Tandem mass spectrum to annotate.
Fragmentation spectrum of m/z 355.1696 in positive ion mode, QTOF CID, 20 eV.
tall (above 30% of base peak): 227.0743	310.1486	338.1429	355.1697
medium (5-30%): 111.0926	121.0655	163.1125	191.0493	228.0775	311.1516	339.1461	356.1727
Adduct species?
[M+H]+
What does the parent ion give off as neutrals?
H3N (ammonia) to 338.1429, CH3NO (formamide (or NH3 + CO)) to 310.1486
What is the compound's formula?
C17H26N2O4S
Deduced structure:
CCCOc1cc(C)c(S(=O)(=O)N2CCC(C(N)=O)CC2)cc1C
State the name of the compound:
1-(2,5-dimethyl-4-propoxybenzenesulfonyl)piperidine-4-carboxamide
